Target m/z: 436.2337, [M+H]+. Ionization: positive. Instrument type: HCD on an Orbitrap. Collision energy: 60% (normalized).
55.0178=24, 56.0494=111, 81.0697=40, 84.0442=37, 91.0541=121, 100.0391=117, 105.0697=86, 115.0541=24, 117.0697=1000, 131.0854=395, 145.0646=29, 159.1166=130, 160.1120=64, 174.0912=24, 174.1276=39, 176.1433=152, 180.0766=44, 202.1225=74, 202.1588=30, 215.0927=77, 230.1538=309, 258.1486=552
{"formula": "C24H29N5O3", "smiles": "O=C(CCC(=O)Nc1ccc2c(n1)n(C)c(=O)n2C)N1CCC(C)(c2ccccc2)CC1", "name": "N-{1,3-dimethyl-2-oxo-1H,2H,3H-imidazo[4,5-b]pyridin-5-yl}-4-(4-methyl-4-phenylpiperidin-1-yl)-4-oxobutanamide"}
